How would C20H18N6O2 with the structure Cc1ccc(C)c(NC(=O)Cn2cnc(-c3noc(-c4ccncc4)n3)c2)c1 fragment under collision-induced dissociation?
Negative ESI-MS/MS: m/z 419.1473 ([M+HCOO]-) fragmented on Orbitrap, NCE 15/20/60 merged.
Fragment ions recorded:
strong (>30%): 373.1402 41.9980
medium (5-30%): 199.0611 108.0195 212.0561 226.0718
